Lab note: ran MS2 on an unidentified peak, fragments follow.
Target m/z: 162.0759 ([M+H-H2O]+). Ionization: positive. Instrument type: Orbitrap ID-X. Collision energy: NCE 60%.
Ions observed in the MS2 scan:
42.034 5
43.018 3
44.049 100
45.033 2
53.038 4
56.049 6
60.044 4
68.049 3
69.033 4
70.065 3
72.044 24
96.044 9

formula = C6H13NO5
smiles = C1(O)OC(CO)C(O)C(O)C1N
name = D-Galactosamine
reported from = Escherichia coli
